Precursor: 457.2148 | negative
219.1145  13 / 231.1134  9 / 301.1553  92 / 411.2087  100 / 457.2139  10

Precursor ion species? [M+HCOO]-. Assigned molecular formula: C24H29FN2O3. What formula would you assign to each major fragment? 411.2087 C24H28FN2O3-; 301.1553 C17H21N2O3-; 231.1134 C13H15N2O2-. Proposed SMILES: O=C(NC1CCOC(c2ccccc2)C1)N1CCC(O)(Cc2ccc(F)cc2)CC1. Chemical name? 4-[(4-fluorophenyl)methyl]-4-hydroxy-N-(2-phenyloxan-4-yl)piperidine-1-carboxamide. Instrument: Bruker timsTOF Pro 2. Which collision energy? 20 eV. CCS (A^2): 225.8.
